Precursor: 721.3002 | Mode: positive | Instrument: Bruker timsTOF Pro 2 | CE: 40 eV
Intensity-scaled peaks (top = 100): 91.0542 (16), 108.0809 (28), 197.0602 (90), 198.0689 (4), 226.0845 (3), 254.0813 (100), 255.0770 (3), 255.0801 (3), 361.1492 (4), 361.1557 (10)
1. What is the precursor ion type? [2M+H]+
2. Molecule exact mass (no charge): 360.1474
3. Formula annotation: C22H20N2O3
4. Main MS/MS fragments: 254.0813 C15H12NO3+; 197.0602 C13H9O2+; 108.0809 C7H10N+
5. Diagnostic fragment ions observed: 91.0542 = benzyl/tropylium
6. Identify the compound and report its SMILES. c1cccc(CNC(=O)CNC(=O)c2ccc(Oc3ccccc3)cc2)c1
